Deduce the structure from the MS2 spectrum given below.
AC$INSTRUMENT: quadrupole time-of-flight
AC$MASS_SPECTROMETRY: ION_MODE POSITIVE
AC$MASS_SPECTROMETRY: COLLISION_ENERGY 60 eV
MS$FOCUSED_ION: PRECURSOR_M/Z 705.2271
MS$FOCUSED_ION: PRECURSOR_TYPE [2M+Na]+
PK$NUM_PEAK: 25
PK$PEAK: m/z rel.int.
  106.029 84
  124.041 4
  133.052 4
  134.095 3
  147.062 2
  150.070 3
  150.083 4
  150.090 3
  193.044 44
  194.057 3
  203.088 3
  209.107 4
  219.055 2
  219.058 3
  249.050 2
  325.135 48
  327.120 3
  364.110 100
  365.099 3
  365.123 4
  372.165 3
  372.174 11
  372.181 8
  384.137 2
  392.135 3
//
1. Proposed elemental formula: C18H19N3O2S
2. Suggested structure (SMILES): Cc1ccc(NC(=O)C2CSCN2C(=O)c2cccnc2)cc1C
3. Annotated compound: N-(3,4-dimethylphenyl)-3-(pyridine-3-carbonyl)-1,3-thiazolidine-4-carboxamide
